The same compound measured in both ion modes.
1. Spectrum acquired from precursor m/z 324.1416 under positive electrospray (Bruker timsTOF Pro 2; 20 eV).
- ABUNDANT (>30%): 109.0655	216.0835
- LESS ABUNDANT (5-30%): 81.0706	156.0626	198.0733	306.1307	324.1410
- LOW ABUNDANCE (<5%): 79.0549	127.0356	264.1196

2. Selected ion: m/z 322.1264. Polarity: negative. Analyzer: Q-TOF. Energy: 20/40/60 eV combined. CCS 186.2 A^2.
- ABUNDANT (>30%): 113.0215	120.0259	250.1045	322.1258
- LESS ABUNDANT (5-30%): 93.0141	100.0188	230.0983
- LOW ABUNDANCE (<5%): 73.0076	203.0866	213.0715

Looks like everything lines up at 323.1343 from 324.1416 as [M+H]+; 323.1337 from 322.1264 as [M-H]- neutral.
Write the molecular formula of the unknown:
C17H19F2NO3
Interpreted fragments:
from the [M-H]- precursor, 250.1045 C14H14F2NO-, 230.0983 C14H13FNO-, 120.0259 C7H3FN-, 113.0215 C6H3F2-, 93.0141 C6H2F-
Candidate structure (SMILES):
O=C(O)CCN(Cc1cccc(F)c1F)C(=O)C1C2CCCC21
Give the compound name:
3-(1-{bicyclo[3.1.0]hexan-6-yl}-N-[(2,3-difluorophenyl)methyl]formamido)propanoic acid
